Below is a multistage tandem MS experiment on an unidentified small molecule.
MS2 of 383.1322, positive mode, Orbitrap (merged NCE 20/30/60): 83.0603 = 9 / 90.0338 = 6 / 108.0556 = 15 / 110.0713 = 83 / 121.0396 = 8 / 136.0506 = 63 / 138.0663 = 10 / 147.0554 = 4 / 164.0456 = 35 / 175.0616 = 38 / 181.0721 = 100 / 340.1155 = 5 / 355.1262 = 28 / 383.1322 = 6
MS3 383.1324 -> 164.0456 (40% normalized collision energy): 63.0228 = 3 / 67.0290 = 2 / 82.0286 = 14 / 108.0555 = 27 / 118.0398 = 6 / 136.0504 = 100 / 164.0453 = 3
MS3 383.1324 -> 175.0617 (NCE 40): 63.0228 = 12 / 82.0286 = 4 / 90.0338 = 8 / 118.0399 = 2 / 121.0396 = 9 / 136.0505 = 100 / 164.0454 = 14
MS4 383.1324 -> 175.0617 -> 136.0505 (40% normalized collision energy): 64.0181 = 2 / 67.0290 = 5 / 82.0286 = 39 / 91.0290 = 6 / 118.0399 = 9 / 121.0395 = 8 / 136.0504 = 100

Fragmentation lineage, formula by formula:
C15H15N10O3+ -(C8H9N7O)-> C7H6N3O2+
C15H15N10O3+ -(C7H8N6O2)-> C8H7N4O+ -(C2HN)-> C6H6N3O+
Which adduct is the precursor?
[M+H]+
Formula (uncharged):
C15H14N10O3
Which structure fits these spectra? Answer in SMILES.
Cn1ccnc1C1(CNC(=O)c2ccc(-c3nn[nH]n3)cn2)NC(=O)NC1=O
